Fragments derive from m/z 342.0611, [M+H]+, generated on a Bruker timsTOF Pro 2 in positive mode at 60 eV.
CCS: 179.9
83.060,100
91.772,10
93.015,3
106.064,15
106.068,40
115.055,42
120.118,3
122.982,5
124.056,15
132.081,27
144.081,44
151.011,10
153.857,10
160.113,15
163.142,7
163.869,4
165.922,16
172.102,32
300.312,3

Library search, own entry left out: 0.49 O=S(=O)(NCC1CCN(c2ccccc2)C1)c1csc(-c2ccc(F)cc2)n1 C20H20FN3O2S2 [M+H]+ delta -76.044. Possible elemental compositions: C15H13F2NO4S (+1.4 ppm), C9H17FN5O2PS2 (-2.1 ppm), C9H15F4NO6S (-5.3 ppm), C9H13ClF5N3O3 (-8.0 ppm), C12H9F2N5O5 (-9.8 ppm); 98 CHNOPSFCl formulas within 10 ppm. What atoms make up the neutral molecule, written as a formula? C15H13F2NO4S. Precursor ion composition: C15H14F2NO4S+. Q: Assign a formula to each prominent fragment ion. 106.064 C7H8N+. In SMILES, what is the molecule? Cc1ccc(S(=O)(=O)NC(C(=O)O)c2ccccc2F)cc1F. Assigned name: 2-(3-fluoro-4-methylbenzenesulfonamido)-2-(2-fluorophenyl)acetic acid.
